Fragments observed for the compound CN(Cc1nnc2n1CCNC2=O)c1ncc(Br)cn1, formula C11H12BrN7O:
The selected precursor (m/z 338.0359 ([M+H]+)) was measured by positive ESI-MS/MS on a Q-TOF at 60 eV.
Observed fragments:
Weak, up to 5%:
78.0345
Medium, 5 to 30%:
156.9406 [C4H2BrN2+],158.9555 [C4H4BrN2+],120.0558 [C6H6N3+],80.0372 [C4H4N2+],93.0450 [C5H5N2+],106.0397 [C5H4N3+],95.0487
Strong, over 30%:
199.9824 [C6H7BrN3+],121.0638,172.9713,157.9613,94.0529 [C5H6N2+],173.9666 [C4H5BrN3+]
